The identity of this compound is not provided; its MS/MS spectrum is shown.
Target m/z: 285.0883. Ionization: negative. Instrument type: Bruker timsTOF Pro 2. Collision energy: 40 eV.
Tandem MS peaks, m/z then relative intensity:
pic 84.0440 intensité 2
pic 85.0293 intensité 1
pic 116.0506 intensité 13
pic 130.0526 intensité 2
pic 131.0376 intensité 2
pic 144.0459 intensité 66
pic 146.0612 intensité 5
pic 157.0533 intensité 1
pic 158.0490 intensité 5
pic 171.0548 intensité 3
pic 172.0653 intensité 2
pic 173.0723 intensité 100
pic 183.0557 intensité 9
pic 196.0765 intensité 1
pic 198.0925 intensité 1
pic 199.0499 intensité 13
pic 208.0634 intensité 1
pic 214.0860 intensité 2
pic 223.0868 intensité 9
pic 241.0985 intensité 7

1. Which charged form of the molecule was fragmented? [M-H]-
2. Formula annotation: C15H14N2O4
3. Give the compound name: 1-{[(2-oxo-1,2-dihydroquinolin-4-yl)methyl]carbamoyl}cyclopropane-1-carboxylic acid
4. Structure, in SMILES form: O=C(O)C1(C(=O)NCc2cc(=O)[nH]c3ccccc23)CC1
